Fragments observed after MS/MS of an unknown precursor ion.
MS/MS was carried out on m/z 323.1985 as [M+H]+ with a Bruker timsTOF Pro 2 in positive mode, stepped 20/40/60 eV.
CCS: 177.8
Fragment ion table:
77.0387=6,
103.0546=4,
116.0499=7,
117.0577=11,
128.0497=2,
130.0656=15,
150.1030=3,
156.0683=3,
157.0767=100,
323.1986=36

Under [M+H]+, neutral M equals 323.1985 - 1.0073 = 322.1912 Da.
We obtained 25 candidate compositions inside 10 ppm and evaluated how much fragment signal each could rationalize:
C15H23FN6O -1.6 ppm, 100%
C18H22N6 +2.0 ppm, 100%
C17H27ClN4 -3.7 ppm, 31%
C17H26N2O4 +6.1 ppm, 29%
C15H26N6S -8.5 ppm, 100%
Result: C18H22N6 (+2.0 ppm, RDBE 11). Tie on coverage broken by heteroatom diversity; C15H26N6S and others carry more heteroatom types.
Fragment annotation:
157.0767 C10H9N2+, loss of C8H14N4
77.0387 C6H5+, loss of C12H18N6; phenyl
On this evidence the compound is 2-ethyl-N-[(1-phenyl-1H-pyrazol-3-yl)methyl]-5H,6H,7H,8H-[1,2,4]triazolo[1,5-a]pyridin-6-amine (C18H22N6), SMILES CCc1nc2n(n1)CC(NCc1ccn(-c3ccccc3)n1)CC2.
